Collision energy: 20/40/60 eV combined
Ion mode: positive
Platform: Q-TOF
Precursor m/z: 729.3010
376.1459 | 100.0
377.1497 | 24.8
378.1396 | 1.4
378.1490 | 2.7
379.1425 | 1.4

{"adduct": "[2M+Na]+", "formula": "C20H23N3OS", "fragments": "376.1459 C20H23N3NaOS+"}
